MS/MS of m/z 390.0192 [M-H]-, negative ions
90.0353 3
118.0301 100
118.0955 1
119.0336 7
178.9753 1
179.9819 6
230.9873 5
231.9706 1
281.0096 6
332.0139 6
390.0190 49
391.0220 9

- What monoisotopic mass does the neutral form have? 391.0261
- Write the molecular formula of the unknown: C17H11F2N3O2S2
- Exercise: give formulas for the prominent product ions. 230.9873 C8H5F2N2S2-, 179.9819 C7H4N2S2-, 118.0301 C7H4NO-
- double_bond_equivalents: 13
- Structure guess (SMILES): N#Cc1ccccc1OCC(=O)Nc1nc2ccc(SC(F)F)cc2s1
- Instrument: Bruker timsTOF Pro 2
- Collision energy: 20/40/60 eV combined
- Collision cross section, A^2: 192.6
